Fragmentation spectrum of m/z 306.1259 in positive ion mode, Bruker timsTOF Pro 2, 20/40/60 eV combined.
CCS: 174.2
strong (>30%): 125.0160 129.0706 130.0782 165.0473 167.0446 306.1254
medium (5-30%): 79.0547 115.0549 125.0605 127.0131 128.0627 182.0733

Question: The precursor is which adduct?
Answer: [M+H]+
Question: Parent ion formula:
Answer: C17H21ClNO2+
Question: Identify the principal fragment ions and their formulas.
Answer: 182.0733 C10H13ClN+, 165.0473 C10H10Cl+, 130.0782 C10H10+, 129.0706 C10H9+, 128.0627 C10H8+, 125.0160 C7H6Cl+, 115.0549 C9H7+, 79.0547 C6H7+
Question: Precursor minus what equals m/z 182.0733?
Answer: C7H8O2
Question: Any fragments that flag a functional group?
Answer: 125.0160 = chlorobenzyl
Question: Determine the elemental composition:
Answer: C17H20ClNO2
Question: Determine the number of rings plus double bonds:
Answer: 8
Question: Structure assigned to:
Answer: N-[(4-chlorophenyl)(cyclopropyl)methyl]-7-oxabicyclo[2.2.1]heptane-2-carboxamide
Question: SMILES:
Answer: N(C(=O)C1CC2CCC1O2)C(c1ccc(Cl)cc1)C1CC1
